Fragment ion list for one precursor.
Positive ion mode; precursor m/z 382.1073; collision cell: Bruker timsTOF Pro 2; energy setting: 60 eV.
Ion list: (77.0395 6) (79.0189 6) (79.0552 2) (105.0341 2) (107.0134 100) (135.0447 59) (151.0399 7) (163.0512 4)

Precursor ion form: [M+H]+
Neutral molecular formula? C16H19N3O6S
Compound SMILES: Cc1noc(C2CCC(CNS(=O)(=O)c3ccc4c(c3)OCCO4)O2)n1
